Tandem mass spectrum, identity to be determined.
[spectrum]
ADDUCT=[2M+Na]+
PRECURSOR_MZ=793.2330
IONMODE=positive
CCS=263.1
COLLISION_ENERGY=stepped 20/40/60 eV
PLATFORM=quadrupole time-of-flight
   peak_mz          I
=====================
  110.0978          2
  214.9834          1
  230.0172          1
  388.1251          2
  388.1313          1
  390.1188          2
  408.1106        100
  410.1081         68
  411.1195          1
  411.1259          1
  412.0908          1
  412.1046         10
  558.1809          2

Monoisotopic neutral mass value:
385.1211
Formula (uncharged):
C19H25Cl2NO3
Structure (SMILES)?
O=C(NCC1(O)CC(OCC)C1(C)C)C1CC1c1cccc(Cl)c1Cl
